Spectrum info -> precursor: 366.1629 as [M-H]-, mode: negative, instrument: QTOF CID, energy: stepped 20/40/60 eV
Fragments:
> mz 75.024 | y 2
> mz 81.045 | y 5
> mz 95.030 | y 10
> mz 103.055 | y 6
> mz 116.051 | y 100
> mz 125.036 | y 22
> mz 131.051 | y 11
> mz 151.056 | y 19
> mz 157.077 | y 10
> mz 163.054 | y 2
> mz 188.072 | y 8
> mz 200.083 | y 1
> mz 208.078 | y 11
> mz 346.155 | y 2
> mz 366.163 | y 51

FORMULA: C21H22FN3O2
NAME: N-{2-[(2-fluorophenyl)methyl]-3-hydroxypropyl}-5-methyl-1-phenyl-1H-pyrazole-3-carboxamide
SMILES: c1ccccc1-n1nc(C(=O)NCC(CO)Cc2ccccc2F)cc1C
